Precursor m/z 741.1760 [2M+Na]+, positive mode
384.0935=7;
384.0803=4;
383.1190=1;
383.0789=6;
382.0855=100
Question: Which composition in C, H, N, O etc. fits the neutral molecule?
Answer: C17H17N3O4S
Question: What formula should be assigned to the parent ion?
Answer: C34H34N6NaO8S2+
Question: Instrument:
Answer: Bruker timsTOF Pro 2
Question: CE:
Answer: 20 eV
Question: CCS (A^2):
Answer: 254.3
